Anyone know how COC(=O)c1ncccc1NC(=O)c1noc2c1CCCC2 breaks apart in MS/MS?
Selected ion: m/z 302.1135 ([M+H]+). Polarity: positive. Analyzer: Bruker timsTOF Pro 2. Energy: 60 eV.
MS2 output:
over 30%: 78.034 [C5H4N+]
5 to 30%: 170.072 [C10H8N3+], 157.063, 156.060, 131.061, 121.040 [C6H5N2O+], 119.024 [C6H3N2O+], 103.029 [C6H3N2+], 94.065 [C6H8N+], 93.045 [C5H5N2+], 91.029 [C5H3N2+], 77.038
up to 5%: 198.068 [C11H8N3O+], 182.071 [C11H8N3+], 169.071, 168.064, 155.062, 143.060, 129.045, 116.049
Ion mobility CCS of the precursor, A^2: 168.4
